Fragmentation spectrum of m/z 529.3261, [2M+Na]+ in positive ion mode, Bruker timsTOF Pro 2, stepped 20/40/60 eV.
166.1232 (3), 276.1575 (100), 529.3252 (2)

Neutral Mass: 253.1678
Formula: C14H23NO3
Fragments: 276.1575 C14H23NNaO3+
Groups: amide, morpholine
Name: 3-cyclobutyl-4-(oxane-2-carbonyl)morpholine
Smiles: O=C(C1CCCCO1)N1CCOCC1C1CCC1
